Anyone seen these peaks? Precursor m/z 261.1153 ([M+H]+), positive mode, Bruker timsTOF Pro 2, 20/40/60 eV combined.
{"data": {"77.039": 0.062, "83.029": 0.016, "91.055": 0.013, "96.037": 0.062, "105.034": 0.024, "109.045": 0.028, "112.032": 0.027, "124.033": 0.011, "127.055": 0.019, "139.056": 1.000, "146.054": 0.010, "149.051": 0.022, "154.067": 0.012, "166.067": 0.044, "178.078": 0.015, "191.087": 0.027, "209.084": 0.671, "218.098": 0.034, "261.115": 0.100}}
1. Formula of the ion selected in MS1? C13H14FN4O+
2. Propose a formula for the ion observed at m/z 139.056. C8H8FO+
3. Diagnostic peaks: 109.045 = fluorobenzyl; 77.039 = phenyl
4. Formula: C13H13FN4O
5. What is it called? 1-(but-2-yn-1-yl)-5-[(3-fluoro-4-methoxyphenyl)methyl]-1H-1,2,3,4-tetrazole
6. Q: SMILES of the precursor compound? C(c1ccc(OC)c(F)c1)c1nnnn1CC#CC
